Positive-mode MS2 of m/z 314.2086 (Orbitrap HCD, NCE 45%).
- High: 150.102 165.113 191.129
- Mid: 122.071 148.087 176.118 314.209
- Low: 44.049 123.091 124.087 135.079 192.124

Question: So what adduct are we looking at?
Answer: [M+H]+
Question: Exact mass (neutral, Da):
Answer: 313.2015
Question: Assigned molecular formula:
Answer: C16H23N7
Question: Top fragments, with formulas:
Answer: 191.129 C10H15N4+; 165.113 C8H13N4+; 150.102 C8H12N3+
Question: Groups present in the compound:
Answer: piperazine, pyrimidine
Question: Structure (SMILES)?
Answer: CCc1cc(N2CCN(c3ccc(N(C)C)nn3)CC2)ncn1
